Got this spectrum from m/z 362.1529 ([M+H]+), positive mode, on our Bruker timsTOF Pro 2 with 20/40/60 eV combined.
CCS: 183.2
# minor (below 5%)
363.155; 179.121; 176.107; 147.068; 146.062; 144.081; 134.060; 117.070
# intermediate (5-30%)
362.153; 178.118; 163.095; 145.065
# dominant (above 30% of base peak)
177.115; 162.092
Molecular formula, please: C18H23N3O3S
Enter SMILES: COc1ccc(C)c2c1N(S(=O)(=O)c1cn3c(n1)CCCC3)CCC2
Known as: 1-{5H,6H,7H,8H-imidazo[1,2-a]pyridine-2-sulfonyl}-8-methoxy-5-methyl-1,2,3,4-tetrahydroquinoline
